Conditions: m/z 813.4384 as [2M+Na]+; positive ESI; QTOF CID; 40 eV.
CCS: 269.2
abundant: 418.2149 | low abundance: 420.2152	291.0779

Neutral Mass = 395.2243
Formula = C20H33N3O3S
Groups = sulfonamide, urea, benzene ring
Smiles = CC1CCC(N(C)C(=O)NCc2ccc(CS(=O)(=O)NC(C)C)cc2)CC1
